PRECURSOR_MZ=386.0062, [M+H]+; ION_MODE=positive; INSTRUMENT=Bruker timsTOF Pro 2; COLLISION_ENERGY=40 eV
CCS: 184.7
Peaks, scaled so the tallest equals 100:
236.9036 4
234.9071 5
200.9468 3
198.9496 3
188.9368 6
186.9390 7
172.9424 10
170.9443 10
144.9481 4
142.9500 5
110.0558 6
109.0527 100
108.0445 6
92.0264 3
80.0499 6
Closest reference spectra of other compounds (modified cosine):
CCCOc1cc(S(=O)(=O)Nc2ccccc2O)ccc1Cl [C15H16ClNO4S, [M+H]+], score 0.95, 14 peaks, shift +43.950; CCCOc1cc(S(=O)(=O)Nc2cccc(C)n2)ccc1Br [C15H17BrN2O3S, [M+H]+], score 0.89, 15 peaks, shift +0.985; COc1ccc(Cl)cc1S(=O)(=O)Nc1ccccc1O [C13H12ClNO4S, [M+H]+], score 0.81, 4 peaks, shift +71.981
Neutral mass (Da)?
384.9983
Neutral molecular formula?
C15H16BrNO4S
Annotated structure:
CCCOc1cc(S(=O)(=O)Nc2ccccc2O)ccc1Br
